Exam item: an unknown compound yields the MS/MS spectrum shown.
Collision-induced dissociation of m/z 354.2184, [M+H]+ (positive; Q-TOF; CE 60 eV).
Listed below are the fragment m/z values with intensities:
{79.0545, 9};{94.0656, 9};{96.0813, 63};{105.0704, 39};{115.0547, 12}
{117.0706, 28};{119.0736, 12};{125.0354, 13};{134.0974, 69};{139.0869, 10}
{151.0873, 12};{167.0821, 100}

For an [M+H]+ ion, the uncharged species has mass 354.2184 - 1.0073 = 353.2111 Da.
Taking C21H27N3O2 from the 31 candidates at 10 ppm (+2.3 ppm error, RDBE 10).
The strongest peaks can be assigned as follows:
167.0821 C8H11N2O2+, loss of C13H17N
134.0974 C9H12N+, loss of C12H16N2O2
125.0354 C5H5N2O2+, loss of C16H23N
119.0736 C8H9N+, loss of C13H19N2O2
117.0706 C9H9+, loss of C12H19N3O2
105.0704 C8H9+, loss of C13H19N3O2
96.0813 C6H10N+, loss of C15H18N2O2
Fragmentation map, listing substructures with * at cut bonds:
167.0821 *N1C(=O)N2CCCC3CC32C1=O
134.0974 *N1CCc2ccccc2C1
117.0706 *CCc1ccccc1C*
96.0813 *N1CCCC2CC21*
Answer: C21H27N3O2, CC(C)(CN1C(=O)N2CCCC3CC32C1=O)N1CCc2ccccc2C1
